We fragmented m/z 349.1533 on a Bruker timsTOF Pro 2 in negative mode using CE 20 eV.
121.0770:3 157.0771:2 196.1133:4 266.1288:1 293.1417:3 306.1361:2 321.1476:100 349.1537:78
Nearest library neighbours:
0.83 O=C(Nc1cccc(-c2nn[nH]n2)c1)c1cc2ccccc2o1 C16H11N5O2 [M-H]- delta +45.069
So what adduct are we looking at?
[M-H]-
Molecular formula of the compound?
C17H18N8O
Which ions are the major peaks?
121.0770 C7H9N2-
Molecular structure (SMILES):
O=C(Nc1ccc(-c2nnn[nH]2)cc1)C1CCN(c2cnccn2)CC1
